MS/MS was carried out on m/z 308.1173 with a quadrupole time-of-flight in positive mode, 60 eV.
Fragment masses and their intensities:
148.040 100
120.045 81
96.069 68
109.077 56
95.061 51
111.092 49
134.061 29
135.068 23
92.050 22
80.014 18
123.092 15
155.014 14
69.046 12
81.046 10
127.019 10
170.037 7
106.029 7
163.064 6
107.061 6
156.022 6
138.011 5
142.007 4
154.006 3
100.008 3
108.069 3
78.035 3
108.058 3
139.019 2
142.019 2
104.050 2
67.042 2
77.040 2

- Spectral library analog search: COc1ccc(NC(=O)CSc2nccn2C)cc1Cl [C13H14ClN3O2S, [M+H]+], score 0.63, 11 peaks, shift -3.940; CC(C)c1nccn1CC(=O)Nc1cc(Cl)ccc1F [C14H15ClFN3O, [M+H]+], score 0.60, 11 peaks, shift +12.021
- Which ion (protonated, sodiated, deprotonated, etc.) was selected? [M+H]+
- Formulas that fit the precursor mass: C11H11F2N9 (-1.7 ppm), C15H18ClN3O2 (+4.1 ppm), C12H19ClF5N (-8.4 ppm); 40 CHNOPSFCl formulas within 10 ppm
- Chemical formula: C15H18ClN3O2
- Annotated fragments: 148.040 C8H6NO2+; 120.045 C7H6NO+; 109.077 C6H9N2+; 96.069 C5H8N2+; 95.061 C5H7N2+
- Report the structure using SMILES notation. c1cc(OC)c(Cl)cc1NC(=O)Cn1ccnc1C(C)C
